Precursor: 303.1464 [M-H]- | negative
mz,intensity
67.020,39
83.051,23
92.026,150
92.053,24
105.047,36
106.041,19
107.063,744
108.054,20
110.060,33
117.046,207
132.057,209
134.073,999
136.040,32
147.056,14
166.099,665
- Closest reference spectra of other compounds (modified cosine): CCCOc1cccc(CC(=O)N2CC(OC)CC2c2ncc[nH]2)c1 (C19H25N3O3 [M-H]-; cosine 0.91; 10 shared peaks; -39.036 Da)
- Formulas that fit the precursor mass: C15H20N4O3 (+0.4 ppm), C12H24ClF3N2O (+2.5 ppm), C12H21FN4O4 (-3.3 ppm), C11H16N10O (+9.3 ppm); 21 CHNOPSFCl formulas within 10 ppm
- Predicted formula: C15H20N4O3
- Assigned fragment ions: 166.099 C8H12N3O-, 134.073 C7H8N3-, 132.057 C7H6N3-, 117.046 C7H5N2-, 107.063 C6H7N2-, 105.047 C6H5N2-, 92.026 C4H2N3-, 67.020 C4H3O-
- Inferred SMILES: COC1CC(c2ncc[nH]2)N(C(=O)Cc2c(C)noc2C)C1
- Which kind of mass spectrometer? Bruker timsTOF Pro 2
- CE: 40 eV
- CCS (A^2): 171.5
